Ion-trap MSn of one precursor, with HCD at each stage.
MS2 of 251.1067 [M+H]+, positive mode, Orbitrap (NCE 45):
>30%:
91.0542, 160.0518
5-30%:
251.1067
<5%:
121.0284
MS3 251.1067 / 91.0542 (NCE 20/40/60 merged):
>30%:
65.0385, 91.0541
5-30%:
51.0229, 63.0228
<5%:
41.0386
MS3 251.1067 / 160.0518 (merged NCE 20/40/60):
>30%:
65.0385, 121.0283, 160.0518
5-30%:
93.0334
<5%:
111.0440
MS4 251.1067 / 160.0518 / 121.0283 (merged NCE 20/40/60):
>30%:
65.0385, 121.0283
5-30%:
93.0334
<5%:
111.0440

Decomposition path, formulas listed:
C17H15O2+, minus C10H8O2 gives C7H7+
C17H15O2+, minus C7H7 gives C10H8O2+, minus C3H3 gives C7H5O2+
- Give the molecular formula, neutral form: C17H14O2
- Classify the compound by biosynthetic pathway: Polyketides > Chromanes > Chromones
- Translate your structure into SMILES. O=c1cc(CCc2ccccc2)oc2ccccc12
- Name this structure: 2-(2-Phenylethyl)chromone
